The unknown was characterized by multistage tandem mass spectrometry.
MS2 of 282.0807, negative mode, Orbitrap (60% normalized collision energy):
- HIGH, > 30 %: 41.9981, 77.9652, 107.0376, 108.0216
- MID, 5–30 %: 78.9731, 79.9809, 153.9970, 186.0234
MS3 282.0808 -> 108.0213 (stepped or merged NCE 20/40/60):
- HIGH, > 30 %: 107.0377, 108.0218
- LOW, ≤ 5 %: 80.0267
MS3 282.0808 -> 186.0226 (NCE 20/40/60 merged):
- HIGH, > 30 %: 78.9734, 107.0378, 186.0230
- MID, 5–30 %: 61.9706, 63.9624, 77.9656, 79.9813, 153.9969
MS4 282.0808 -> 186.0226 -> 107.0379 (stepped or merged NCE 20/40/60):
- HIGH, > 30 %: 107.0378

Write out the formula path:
C13H16NO4S- -(C6H8O)-> C7H8NO3S-
adduct	[M-H]-
formula	C13H17NO4S
smiles	COc1ccccc1S(=O)(=O)NC(=O)C1CC1(C)C
